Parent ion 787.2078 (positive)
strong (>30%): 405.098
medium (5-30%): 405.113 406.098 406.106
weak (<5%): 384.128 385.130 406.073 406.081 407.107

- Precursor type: [2M+Na]+
- Write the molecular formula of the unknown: C19H18N4O3S
- Instrument: Bruker timsTOF Pro 2
- Collision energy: 20 eV
- CCS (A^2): 261.1
